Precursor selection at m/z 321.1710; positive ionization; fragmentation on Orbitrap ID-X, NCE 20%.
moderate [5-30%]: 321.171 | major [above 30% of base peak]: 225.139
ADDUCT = [M+H]+
FORMULA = C19H20N4O
FRAGMENTS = 225.139 C15H17N2+
